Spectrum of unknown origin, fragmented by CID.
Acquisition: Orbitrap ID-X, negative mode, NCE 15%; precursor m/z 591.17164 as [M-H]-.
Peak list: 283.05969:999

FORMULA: C28H32O14
SMILES: COc1ccc(-c2coc3cc(OC4OC(COC5OC(C)C(O)C(O)C5O)C(O)C(O)C4O)cc(O)c3c2=O)cc1
